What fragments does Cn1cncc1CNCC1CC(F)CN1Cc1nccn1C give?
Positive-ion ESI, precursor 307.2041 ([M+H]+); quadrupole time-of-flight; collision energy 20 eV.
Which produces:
strong (>30%): 307.2044 [C15H24FN6+] 95.0612 [C5H7N2+]
medium (5-30%): 225.1520 [C11H18FN4+] 196.1255 [C10H15FN3+] 189.1140 [C10H13N4+] 177.1144 [C9H13N4+]
weak (<5%): 287.1975 [C15H23N6+] 211.1358 [C10H16FN4+] 205.1448 [C11H17N4+] 124.0878 [C6H10N3+]
Collision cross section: 169.2
